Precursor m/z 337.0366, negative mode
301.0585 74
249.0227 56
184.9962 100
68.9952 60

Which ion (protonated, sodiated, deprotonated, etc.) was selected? [M-H]-
Deduce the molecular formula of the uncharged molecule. C16H10ClF3N2O
In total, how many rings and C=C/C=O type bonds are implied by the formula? 11
Instrument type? Orbitrap ID-X
CE: NCE 45
